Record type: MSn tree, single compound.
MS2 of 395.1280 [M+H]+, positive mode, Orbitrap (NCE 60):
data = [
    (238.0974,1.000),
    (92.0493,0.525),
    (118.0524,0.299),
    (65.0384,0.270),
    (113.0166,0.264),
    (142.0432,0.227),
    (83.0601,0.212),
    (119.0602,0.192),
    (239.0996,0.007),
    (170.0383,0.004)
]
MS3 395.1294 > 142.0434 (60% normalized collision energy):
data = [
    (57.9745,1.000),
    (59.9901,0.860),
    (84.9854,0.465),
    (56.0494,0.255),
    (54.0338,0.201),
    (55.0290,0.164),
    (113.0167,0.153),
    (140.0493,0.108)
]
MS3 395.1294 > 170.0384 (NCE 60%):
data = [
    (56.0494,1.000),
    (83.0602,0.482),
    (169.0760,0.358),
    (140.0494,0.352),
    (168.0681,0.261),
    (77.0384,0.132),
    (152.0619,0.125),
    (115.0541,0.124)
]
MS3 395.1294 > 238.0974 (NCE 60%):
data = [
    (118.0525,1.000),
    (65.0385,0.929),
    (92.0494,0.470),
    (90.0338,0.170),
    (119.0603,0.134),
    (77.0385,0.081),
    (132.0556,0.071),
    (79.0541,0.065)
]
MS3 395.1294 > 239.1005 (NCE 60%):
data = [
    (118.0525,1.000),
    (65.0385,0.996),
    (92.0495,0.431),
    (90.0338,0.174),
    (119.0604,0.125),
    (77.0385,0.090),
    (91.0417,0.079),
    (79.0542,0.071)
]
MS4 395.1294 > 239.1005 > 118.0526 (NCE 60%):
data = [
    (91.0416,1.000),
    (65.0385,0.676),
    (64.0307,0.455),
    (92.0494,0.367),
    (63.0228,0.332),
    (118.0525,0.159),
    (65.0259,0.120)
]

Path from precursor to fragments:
C19H19N6O2S+ -(C14H11N3O2)-> C5H8N3S+
C19H19N6O2S+ -(C13H11N3O)-> C6H8N3OS+
C19H19N6O2S+ -(C5H7N3OS)-> C14H12N3O+
Q: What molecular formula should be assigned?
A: C19H18N6O2S
Q: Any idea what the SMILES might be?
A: CCc1nnc(NC(=O)COc2ccc(C)cc2-n2nc3ccccc3n2)s1
